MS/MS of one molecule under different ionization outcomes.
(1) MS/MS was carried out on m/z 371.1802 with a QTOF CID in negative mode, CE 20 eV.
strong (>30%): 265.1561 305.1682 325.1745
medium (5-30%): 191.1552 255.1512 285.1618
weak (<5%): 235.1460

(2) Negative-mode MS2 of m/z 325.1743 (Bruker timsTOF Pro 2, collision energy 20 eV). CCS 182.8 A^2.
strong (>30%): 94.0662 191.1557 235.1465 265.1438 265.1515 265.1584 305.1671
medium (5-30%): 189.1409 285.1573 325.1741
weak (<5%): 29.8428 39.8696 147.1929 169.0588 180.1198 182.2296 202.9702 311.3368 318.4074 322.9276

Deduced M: 326.1820 from 371.1802 as [M+HCOO]-, 326.1816 from 325.1743 as [M-H]-.
Assigned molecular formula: C14H25F3N2O3. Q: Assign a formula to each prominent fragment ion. from the [M+HCOO]- precursor, 325.1745 C14H24F3N2O3-; 305.1682 C14H23F2N2O3-; 285.1618 C14H22FN2O3-; 265.1561 C14H21N2O3-; 255.1512 C13H20FN2O2-. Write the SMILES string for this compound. CC(C)(C)CC(CO)NC(=O)C1COCCN1CC(F)(F)F.
